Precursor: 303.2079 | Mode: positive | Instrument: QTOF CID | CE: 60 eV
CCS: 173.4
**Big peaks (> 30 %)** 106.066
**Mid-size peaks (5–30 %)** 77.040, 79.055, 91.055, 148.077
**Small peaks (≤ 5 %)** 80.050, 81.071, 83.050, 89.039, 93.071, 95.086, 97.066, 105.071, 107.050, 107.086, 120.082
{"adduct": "[M+H]+", "neutral_mass": "302.1994", "precursor_ion": "C18H27N2O2+", "fragments": "106.066 C7H8N+, 79.055 C6H7+, 77.040 C6H5+", "diagnostic_ions": "91.055 = benzyl/tropylium, 77.040 = phenyl", "formula": "C18H26N2O2", "rdbe": "7", "groups": "amide, tertiary amine, benzene ring", "smiles": "CC(=O)Nc1cccc(CN(C)C2C3CCOC3C2(C)C)c1"}
